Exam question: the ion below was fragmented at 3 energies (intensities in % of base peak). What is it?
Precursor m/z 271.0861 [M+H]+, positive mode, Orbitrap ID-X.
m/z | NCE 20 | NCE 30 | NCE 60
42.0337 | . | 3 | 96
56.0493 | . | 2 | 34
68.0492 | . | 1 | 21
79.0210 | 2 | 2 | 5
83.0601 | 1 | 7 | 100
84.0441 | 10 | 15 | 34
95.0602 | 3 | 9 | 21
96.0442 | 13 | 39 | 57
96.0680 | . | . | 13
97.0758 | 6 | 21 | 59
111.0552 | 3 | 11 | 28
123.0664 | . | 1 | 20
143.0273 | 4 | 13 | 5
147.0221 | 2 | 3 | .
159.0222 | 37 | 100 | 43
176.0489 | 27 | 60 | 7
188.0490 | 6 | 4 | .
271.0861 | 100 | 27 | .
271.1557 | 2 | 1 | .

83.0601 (C4H7N2+) becomes the base peak at high energy, while 271.0861 (C10H15N4O3S+) holds that role at low energy.
- Major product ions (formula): 176.0489 C5H10N3O2S+, 159.0222 C5H7N2O2S+, 143.0273 C5H7N2OS+, 111.0552 C5H7N2O+, 97.0758 C5H9N2+, 96.0680 C5H8N2+, 96.0442 C5H6NO+, 95.0602 C5H7N2+
- Give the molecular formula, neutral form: C10H14N4O3S
- Give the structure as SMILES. Cc1nn(C)cc1S(=O)(=O)NCc1ocnc1C
